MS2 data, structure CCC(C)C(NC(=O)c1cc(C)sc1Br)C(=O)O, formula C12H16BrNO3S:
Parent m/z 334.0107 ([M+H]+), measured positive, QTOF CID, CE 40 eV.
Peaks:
strong (>30%): 202.917
medium (5-30%): 174.922 96.004
weak (<5%): 130.950
Collision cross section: 234.9
